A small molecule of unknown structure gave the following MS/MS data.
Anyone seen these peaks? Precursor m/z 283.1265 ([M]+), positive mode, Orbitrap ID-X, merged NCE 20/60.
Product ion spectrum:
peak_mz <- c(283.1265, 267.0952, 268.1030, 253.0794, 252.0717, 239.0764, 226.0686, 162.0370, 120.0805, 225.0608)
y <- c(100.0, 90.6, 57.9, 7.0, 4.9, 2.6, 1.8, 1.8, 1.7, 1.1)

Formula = C17H19N2S+
Smiles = Cc1ccc2c(c1)sc(-c1ccc(N(C)C)cc1)[n+]2C
